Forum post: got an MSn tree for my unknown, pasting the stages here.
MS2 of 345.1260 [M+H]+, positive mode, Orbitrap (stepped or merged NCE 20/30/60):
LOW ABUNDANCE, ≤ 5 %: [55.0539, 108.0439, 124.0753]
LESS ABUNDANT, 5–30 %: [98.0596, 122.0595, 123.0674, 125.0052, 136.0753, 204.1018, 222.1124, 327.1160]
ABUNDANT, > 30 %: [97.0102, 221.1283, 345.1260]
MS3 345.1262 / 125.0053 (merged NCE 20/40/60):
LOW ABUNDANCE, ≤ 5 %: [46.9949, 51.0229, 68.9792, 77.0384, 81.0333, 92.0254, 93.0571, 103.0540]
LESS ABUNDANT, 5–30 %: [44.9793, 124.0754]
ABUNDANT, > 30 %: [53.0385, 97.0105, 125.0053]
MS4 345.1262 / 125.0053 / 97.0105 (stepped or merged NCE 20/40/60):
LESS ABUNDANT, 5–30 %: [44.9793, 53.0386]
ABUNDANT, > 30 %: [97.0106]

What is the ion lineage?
C18H21N2O3S+, minus C12H16N2O2 gives C6H5OS+, minus CO gives C5H5S+
Formula	C18H20N2O3S
Smiles	COc1ccc(N2CC(CNC(=O)Cc3cccs3)CC2=O)cc1
